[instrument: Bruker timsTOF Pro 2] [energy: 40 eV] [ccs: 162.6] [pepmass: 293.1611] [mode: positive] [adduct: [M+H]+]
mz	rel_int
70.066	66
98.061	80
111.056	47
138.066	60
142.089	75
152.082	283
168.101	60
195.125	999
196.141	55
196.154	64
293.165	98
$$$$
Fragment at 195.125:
C9H15N4O+
MolecularFormula:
C14H20N4O3
What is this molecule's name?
4-methoxy-6-[4-(oxolane-2-carbonyl)piperazin-1-yl]pyrimidine
Annotation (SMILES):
N1(C(=O)C2CCCO2)CCN(c2cc(OC)ncn2)CC1
